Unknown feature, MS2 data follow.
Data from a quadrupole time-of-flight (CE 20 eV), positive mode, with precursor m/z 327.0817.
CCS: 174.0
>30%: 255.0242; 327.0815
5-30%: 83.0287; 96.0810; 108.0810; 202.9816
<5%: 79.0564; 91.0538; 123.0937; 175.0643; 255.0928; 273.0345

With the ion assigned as [M+H]+, the free molecule has mass 327.0817 - 1.0073 = 326.0744.
Taking C14H15FN2O4S from the 87 candidates at 10 ppm (+2.4 ppm error, RDBE 8).
Explaining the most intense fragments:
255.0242 C10H8FN2O3S+, loss of C4H8O
202.9816 C7H4FO4S+, loss of C7H12N2
108.0810 C7H10N+, loss of C7H6FNO4S
96.0810 C6H10N+, loss of C8H6FNO4S
Fragments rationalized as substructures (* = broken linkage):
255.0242 *C(=O)c1ccc(S(=O)(=O)N(*)CCC#N)c(F)c1
202.9816 *S(=O)(=O)c1ccc(C(=O)O)cc1F
96.0810 *CCN(*)CC1CC1
This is 4-[(2-cyanoethyl)(cyclopropylmethyl)sulfamoyl]-3-fluorobenzoic acid (C14H15FN2O4S): N#CCCN(CC1CC1)S(=O)(=O)c1ccc(C(=O)O)cc1F
